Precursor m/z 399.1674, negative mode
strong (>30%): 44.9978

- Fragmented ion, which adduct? [M+HCOO]-
- Neutral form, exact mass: 354.1692
- Candidate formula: C19H22N4O3
- Which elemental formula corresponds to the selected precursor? C20H23N4O5-
- Name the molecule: 1-[(2R,4R)-2-(5-ethyl-1,3,4-oxadiazol-2-yl)-4-hydroxypyrrolidin-1-yl]-2-(3-methyl-1H-indol-1-yl)ethan-1-one
- Structure, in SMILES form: CCc1nnc(C2CC(O)CN2C(=O)Cn2cc(C)c3ccccc32)o1
- Which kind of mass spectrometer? Orbitrap ID-X
- Energy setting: NCE 15/20/60 merged
